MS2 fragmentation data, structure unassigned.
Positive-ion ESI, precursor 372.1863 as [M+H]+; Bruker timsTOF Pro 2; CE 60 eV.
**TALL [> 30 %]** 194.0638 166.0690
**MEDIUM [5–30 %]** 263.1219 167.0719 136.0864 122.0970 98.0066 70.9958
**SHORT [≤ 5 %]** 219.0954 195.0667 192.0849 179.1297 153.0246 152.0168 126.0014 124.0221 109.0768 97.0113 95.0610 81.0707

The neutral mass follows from [M+H]+ as 372.1863 - 1.0073 = 371.1790 Da.
Mass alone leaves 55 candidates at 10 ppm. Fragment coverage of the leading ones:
C16H26FN5O2S -0.3 ppm, 98%
C17H30N3O2PS -1.6 ppm, 100%
C18H30ClN3OS -2.1 ppm, 96%
C19H25N5OS +2.8 ppm, 100%
C16H23F2N5O3 +5.7 ppm, 98%
The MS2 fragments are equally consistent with C19H25N5OS and with C17H30N3O2PS; C19H25N5OS is the formula (+2.8 ppm, RDBE 10).
Diagnostic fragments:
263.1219 C14H19N2OS+, loss of C5H7N3
194.0638 C10H12NOS+, loss of C9H14N4
166.0690 C9H12NS+, loss of C10H14N4O
136.0864 C7H10N3+, loss of C12H16N2OS
98.0066 C4H4NS+, loss of C15H22N4O
Formula C19H25N5OS - structure Cc1nccc(N2CCN(C(=O)c3sc(C4CCCC4)nc3C)CC2)n1.
